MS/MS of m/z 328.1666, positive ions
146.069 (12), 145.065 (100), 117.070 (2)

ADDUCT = [M+H]+
NEUTRAL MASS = 327.1583
CANDIDATE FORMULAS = C11H27ClN5O2P (+0.7 ppm), C15H28ClF2NS (-1.8 ppm), C18H21N3O3 (+3.2 ppm), C13H21F4N3O2 (+7.1 ppm), C13H19F2N7O (-7.9 ppm); 35 CHNOPSFCl formulas within 10 ppm
FORMULA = C18H21N3O3
PRECURSOR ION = C18H22N3O3+
SMILES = Cc1noc(C2C(C)OCCN2C(=O)c2cccc3c2CCC3)n1
INSTRUMENT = Bruker timsTOF Pro 2
COLLISION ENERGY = 20 eV
CCS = 175.7
